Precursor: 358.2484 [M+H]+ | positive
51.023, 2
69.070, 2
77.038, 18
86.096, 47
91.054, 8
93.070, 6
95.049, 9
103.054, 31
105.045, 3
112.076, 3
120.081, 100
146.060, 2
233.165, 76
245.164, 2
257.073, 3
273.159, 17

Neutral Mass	357.2416
Formula	C21H31N3O2
Diagnostic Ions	120.081 = phenylalanine immonium, 91.054 = benzyl/tropylium, 77.038 = phenyl
Smiles	O=C(NC1CCCCC1)NC(Cc1ccccc1)C(=O)N1CCCCC1
Instrument	Orbitrap ID-X, MSn scans merged into one pseudo-MS2
Collision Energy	merged NCE 15/20/40/60
